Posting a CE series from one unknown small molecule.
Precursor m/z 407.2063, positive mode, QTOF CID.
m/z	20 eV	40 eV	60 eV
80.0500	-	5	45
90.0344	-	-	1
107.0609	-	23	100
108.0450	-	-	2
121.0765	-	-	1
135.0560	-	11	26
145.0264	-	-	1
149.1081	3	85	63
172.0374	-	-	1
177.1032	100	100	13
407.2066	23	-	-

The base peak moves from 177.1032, C10H13N2O+, at the lowest energy to 107.0609, C6H7N2+, at the highest.
- PRECURSOR_TYPE: [M+H]+
- List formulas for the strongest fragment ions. 177.1032 C10H13N2O+, 135.0560 C7H7N2O+, 107.0609 C6H7N2+, 80.0500 C5H6N+
- Neutral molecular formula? C21H25F3N4O
- Translate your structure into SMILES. CCCn1ncc(C(=O)NC2CCN(c3ccc(C(F)(F)F)cc3)C2)c1C1CC1
